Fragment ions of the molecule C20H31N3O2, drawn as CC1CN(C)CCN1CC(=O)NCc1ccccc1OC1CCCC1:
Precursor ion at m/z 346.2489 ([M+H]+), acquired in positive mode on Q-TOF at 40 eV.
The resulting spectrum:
127.1234 [100] "C7H15N2+" | 112.0998 [53] "C6H12N2+" | 107.0495 [63] "C7H7O+" | 97.0761 [3] "C5H9N2+" | 84.0811 [15] "C5H10N+" | 79.0547 [4] "C6H7+" | 77.0390 [4] "C6H5+" | 70.0654 [16] "C4H8N+"
CCS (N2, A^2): 188.3
